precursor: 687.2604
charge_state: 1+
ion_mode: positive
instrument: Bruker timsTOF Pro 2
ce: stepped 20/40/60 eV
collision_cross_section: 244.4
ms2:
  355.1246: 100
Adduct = [2M+Na]+
Formula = C15H19F3N2O3
